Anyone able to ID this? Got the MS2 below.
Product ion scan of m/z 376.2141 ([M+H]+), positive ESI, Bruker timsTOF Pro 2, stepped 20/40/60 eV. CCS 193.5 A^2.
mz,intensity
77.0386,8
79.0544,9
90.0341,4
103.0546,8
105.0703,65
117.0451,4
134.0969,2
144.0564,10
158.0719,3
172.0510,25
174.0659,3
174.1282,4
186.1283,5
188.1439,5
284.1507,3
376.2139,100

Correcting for [M+H]+, the parent compound comes out at 376.2141 - 1.0073 = 375.2068 Da.
Only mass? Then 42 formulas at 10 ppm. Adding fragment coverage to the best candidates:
C19H26FN5O2 -0.6 ppm, 98%
C20H30N3O2P -2.0 ppm, 96%
C22H25N5O +2.4 ppm, 98%
C19H29N5OS -6.6 ppm, 98%
Equal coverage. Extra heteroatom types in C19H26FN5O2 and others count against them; C22H25N5O stands (+2.4 ppm, RDBE 13).
Fragment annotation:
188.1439 C13H18N+, loss of C9H8N4O
172.0510 C9H6N3O+, loss of C13H20N2
144.0564 C8H6N3+, loss of C14H20N2O
105.0703 C8H9+, loss of C14H17N5O
103.0546 C8H7+, loss of C14H19N5O
79.0544 C6H7+, loss of C16H19N5O
77.0386 C6H5+, loss of C16H21N5O; phenyl
Bond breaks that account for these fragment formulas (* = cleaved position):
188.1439 *CC1CCN(CCc2ccccc2)C1
172.0510 *C(=O)c1cccc(-n2cncn2)c1
144.0564 *c1cccc(-n2cncn2)c1
105.0703 *CCc1ccccc1
The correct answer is N-{[1-(2-phenylethyl)pyrrolidin-3-yl]methyl}-3-(1H-1,2,4-triazol-1-yl)benzamide, C22H25N5O, SMILES c1ncn(-c2cccc(C(=O)NCC3CCN(CCc4ccccc4)C3)c2)n1.
